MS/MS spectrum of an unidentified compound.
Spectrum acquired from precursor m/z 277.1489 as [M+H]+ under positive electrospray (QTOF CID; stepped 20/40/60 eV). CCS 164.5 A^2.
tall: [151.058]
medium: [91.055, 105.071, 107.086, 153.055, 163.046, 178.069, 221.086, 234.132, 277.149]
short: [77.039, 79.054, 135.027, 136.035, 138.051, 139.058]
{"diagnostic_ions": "77.039 = phenyl", "formula": "C14H20N4S", "rdbe": "7", "groups": "thioether, benzene ring", "smiles": "CCCCn1nnnc1CSc1ccc(C)c(C)c1", "name": "1-butyl-5-{[(3,4-dimethylphenyl)sulfanyl]methyl}-1H-1,2,3,4-tetrazole"}
